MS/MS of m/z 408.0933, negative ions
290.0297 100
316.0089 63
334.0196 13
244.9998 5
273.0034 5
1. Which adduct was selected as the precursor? [M-H]-
2. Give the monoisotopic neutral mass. 409.1001
3. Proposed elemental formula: C18H24BrN3O3
4. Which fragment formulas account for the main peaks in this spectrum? 334.0196 C14H13BrN3O2-; 316.0089 C14H11BrN3O-; 290.0297 C13H13BrN3-
5. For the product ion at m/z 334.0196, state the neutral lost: C4H10O
6. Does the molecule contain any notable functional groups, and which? amide, aniline nitrogen, carbamate, benzene ring, piperidine, pyrrolidine, aryl bromide
7. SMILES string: O=C(OC(C)(C)C)N1C2CCC(C2)C1C(=O)Nc1ccc(Br)cc1N
8. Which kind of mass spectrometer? Orbitrap ID-X
9. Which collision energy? NCE 30%
